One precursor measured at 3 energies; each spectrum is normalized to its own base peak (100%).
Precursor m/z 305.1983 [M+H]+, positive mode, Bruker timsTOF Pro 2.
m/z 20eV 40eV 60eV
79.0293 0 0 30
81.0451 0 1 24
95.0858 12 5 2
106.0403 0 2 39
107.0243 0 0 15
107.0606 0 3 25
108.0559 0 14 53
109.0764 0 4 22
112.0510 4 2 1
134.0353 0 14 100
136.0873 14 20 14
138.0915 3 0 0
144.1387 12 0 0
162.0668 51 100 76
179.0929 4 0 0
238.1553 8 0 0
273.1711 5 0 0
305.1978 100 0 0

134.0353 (C6H4N3O+) becomes the base peak at high energy, while 305.1978 (C16H25N4O2+) holds that role at low energy.
Which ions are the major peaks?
162.0668 C8H8N3O+; 144.1387 C8H18NO+; 136.0873 C7H10N3+; 134.0353 C6H4N3O+; 109.0764 C6H9N2+; 108.0559 C5H6N3+; 107.0606 C6H7N2+; 107.0243 C5H3N2O+
Elemental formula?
C16H24N4O2
Putative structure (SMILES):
COCCC1(CNC(=O)Nc2cnc(C3CC3)nc2)CCC1
